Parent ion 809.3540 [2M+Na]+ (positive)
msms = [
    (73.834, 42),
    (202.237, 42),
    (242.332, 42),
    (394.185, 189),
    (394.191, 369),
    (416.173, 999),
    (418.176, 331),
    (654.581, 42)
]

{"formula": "C20H28ClN3O3", "instrument": "Bruker timsTOF Pro 2", "collision_energy": "20 eV", "ccs": "226.7"}
